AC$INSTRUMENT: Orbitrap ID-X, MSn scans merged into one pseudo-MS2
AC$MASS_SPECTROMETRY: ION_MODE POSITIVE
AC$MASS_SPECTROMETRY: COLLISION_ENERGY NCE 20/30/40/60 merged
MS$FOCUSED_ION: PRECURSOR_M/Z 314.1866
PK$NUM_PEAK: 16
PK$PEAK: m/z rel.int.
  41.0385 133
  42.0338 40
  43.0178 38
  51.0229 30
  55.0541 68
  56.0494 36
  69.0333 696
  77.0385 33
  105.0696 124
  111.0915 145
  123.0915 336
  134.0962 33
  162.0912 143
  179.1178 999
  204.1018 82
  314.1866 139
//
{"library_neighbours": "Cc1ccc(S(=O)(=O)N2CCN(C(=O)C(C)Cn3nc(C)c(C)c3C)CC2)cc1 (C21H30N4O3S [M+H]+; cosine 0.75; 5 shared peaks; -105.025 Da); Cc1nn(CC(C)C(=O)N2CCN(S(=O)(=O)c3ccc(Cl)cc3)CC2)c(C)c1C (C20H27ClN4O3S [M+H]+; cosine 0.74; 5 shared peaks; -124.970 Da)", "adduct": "[M+H]+", "neutral_mass": "313.1790", "formula": "C18H23N3O2", "smiles": "CC(=O)c1ccc(NC(=O)C(C)Cn2nc(C)c(C)c2C)cc1"}
